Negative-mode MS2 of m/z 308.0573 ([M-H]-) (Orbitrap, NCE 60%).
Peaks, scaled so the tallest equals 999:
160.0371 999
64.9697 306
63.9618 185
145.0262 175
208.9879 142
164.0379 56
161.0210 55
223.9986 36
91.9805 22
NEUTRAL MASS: 309.0646
PRECURSOR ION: C12H13F3NO3S-
FORMULA: C12H14F3NO3S
RDBE: 5
SMILES: O=S(=O)(NCC1CCCO1)c1cccc(C(F)(F)F)c1
